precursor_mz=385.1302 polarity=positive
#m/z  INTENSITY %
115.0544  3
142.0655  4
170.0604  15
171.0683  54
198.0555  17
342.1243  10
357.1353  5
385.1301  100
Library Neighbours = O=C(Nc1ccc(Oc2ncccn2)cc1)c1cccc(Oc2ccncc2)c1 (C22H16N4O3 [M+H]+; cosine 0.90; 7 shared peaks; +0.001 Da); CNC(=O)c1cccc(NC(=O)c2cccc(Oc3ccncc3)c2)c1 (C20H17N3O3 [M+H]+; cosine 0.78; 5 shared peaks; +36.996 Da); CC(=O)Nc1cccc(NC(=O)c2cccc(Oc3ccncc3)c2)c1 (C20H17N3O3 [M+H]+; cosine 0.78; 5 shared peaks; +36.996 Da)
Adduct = [M+H]+
Neutral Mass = 384.1222
Candidate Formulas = C16H21ClF4N2O2 (+0.4 ppm), C10H23ClF2N4O7 (+1.5 ppm), C22H16N4O3 (+1.8 ppm), C15H21N4O6P (+7.9 ppm), C14H23F2N2O6P (-8.5 ppm); 139 CHNOPSFCl formulas within 10 ppm
Formula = C22H16N4O3
Neutral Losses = CO (carbon monoxide) to 357.1353
Smiles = O=C(Nc1ccc(Oc2ncccn2)cc1)c1ccc(Oc2ccncc2)cc1
Name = 4-(pyridin-4-yloxy)-N-[4-(pyrimidin-2-yloxy)phenyl]benzamide
Instrument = Bruker timsTOF Pro 2
Collision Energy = 20/40/60 eV combined
Ccs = 209.8
